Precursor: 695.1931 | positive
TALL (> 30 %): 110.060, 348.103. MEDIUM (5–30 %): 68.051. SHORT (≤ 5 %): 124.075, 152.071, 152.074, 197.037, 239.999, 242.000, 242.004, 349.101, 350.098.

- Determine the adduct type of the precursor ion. [2M+H]+
- Assigned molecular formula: C16H17N3O4S
- In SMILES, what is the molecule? Cc1noc(C)c1CCc1nc(-c2ccc(S(C)(=O)=O)cc2)no1
- Instrument: Bruker timsTOF Pro 2
- Which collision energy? 60 eV
- CCS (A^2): 236.6
